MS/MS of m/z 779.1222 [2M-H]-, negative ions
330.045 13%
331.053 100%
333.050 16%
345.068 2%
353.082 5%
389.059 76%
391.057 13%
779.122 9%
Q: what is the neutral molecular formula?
C15H19ClN2O6S
Best-matching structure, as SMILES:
CS(=O)(=O)N1CCC(C(=O)Nc2ccc(OCC(=O)O)c(Cl)c2)CC1
Instrument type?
Bruker timsTOF Pro 2
Which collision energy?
stepped 20/40/60 eV
Collision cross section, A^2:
213.2
